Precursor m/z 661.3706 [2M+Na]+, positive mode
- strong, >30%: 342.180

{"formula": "C17H25N3O3", "instrument": "Bruker timsTOF Pro 2", "collision_energy": "40 eV", "ccs": "252.1"}
